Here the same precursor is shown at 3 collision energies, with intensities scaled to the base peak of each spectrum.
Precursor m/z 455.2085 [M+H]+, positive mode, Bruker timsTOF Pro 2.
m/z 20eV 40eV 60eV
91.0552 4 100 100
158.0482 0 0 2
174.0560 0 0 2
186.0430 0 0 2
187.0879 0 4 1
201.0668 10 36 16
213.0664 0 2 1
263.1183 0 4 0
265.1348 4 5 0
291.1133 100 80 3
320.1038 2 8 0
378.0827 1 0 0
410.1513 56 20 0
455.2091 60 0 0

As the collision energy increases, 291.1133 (C18H15N2O2+) gives way to 91.0552 (C7H7+) as the dominant ion.
Fragment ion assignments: 410.1513 C25H20N3O3+; 291.1133 C18H15N2O2+; 201.0668 C11H9N2O2+; 91.0552 C7H7+. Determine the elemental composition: C27H26N4O3. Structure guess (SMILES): CCNC(=O)c1cccc(NC(=O)c2cn(Cc3ccccc3)nc2-c2cccc(OC)c2)c1. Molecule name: 1-benzyl-N-[3-(ethylcarbamoyl)phenyl]-3-(3-methoxyphenyl)-1H-pyrazole-4-carboxamide.
